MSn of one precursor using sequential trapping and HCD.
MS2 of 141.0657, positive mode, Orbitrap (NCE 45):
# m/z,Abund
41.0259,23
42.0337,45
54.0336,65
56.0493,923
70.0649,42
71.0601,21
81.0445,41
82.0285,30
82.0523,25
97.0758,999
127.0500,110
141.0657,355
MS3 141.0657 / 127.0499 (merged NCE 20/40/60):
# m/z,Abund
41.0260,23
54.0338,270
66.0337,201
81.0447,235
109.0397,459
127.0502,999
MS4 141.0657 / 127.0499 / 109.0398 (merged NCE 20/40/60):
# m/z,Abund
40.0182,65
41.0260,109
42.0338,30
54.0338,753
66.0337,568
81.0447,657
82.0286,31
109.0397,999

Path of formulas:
C6H9N2O2+, minus CH2 gives C5H7N2O2+, minus H2O gives C5H5N2O+
Adduct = [M+H]+
Formula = C6H8N2O2
Smiles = Cn1c(C(=O)O)cnc1C
